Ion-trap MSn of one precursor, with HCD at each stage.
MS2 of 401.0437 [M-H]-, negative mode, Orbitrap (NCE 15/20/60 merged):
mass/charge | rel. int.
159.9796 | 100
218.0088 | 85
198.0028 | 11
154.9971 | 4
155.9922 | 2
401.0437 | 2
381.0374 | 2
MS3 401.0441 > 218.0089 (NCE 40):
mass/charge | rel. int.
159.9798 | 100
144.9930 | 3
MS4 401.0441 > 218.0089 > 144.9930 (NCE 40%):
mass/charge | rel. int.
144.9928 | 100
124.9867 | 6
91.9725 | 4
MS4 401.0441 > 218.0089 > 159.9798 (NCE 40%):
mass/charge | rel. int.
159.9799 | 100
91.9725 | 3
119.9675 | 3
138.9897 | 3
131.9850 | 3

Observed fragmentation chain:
C16H15F2N2O4S2- -(C8H9NO2S)-> C8H6F2NO2S- -(C2H3NO2)-> C6H3F2S-
C16H15F2N2O4S2- -(C8H9NO2S)-> C8H6F2NO2S- -(C2H4NO)-> C6H2F2OS-
1. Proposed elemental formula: C16H16F2N2O4S2
2. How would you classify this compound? Benzenoids > Benzene and substituted derivatives > Benzenesulfonamides
3. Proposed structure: NC(=O)COc1c(F)cc(SCCNS(=O)(=O)c2ccccc2)cc1F
4. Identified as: PEPA
